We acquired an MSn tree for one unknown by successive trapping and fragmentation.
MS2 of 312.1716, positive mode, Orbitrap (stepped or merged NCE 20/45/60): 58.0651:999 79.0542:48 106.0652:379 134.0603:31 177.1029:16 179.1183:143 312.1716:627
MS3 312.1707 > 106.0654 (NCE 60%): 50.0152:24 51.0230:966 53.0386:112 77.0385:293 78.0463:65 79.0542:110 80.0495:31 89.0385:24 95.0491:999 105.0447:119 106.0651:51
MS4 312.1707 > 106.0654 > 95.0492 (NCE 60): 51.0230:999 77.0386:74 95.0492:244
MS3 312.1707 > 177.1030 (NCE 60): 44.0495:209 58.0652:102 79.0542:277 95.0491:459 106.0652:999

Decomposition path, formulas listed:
C18H22N3O2+ -(C11H14N2O2)-> C7H8N+
C18H22N3O2+ -(C8H9NO)-> C10H13N2O+
Question: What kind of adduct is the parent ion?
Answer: [M]+
Question: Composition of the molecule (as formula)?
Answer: C18H22N3O2+
Question: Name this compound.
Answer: Carcainium
Question: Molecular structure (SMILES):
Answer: C[N+](C)(CC(=O)Nc1ccccc1)CC(=O)Nc1ccccc1
